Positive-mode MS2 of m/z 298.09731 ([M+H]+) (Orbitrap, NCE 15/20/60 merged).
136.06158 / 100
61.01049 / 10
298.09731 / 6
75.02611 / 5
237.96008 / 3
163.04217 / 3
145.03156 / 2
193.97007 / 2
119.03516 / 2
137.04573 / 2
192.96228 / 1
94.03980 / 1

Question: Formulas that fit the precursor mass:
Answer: C12H21Cl2NO3 (+0.6 ppm), C11H15N5O3S (+1.6 ppm), C8H16FN5O4S (-2.3 ppm), C14H11F4N3 (+3.8 ppm), C16H12FN3O2 (-4.4 ppm); 18 CHNOPSFCl formulas within 5 ppm
Question: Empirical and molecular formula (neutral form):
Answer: C11H15N5O3S
Question: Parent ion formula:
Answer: C11H16N5O3S+
Question: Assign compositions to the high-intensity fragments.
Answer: 163.04217 C6H11O3S+, 136.06158 C5H6N5+, 75.02611 C3H7S+, 61.01049 C2H5S+
Question: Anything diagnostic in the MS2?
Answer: 136.06158 = protonated adenine
Question: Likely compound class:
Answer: 5-deoxy-5-thionucleosides
Question: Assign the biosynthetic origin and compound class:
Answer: Carbohydrates; Nucleosides
Question: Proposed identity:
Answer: Methylthioadenosine
Question: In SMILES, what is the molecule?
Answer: CSCC1OC(n2cnc3c(N)ncnc32)C(O)C1O
Question: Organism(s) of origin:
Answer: Homo sapiens, Ephedra distachya and 1 more
